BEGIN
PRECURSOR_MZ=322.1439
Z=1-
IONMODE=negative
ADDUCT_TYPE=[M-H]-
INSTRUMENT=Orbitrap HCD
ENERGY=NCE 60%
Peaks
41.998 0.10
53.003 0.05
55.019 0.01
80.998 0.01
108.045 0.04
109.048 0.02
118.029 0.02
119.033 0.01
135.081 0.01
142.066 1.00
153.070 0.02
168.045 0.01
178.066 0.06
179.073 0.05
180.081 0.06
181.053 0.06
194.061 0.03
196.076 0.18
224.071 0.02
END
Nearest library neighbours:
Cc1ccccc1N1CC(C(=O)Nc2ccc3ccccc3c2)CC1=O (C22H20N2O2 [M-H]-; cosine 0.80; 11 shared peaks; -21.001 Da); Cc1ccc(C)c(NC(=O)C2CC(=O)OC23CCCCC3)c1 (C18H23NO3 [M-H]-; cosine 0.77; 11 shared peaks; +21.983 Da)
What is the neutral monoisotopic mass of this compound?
323.1521
Suggest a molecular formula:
C20H21NO3
Elemental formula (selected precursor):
C20H20NO3-
Annotated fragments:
196.076 C13H10NO-, 142.066 C10H8N-, 41.998 CNO-
Loss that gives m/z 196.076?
C7H10O2
Best-matching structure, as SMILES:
O=C1CC(C(=O)Nc2cccc3ccccc23)C2(CCCCC2)O1
